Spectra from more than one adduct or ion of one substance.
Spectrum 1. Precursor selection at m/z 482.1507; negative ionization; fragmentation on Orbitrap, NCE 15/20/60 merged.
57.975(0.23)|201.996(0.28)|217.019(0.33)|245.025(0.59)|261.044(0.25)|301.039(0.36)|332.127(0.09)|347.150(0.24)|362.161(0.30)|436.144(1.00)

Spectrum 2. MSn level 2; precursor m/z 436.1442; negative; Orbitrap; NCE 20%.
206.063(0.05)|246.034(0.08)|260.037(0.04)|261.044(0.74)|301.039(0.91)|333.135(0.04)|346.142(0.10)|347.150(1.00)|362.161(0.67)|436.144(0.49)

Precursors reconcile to 437.1525 from 482.1507 as [M+HCOO]-, 437.1515 from 436.1442 as [M-H]-.
What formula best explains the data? C22H23N5O3S
Determine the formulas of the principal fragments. from the [M-H]- precursor, 301.039 C13H9N4O3S-, 261.044 C11H9N4O2S-, 246.034 C11H8N3O2S-
Compound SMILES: C(=O)(CSc1nnc(-c2cc3cccc(OC)c3o2)n1N)Nc1ccccc1C(C)C
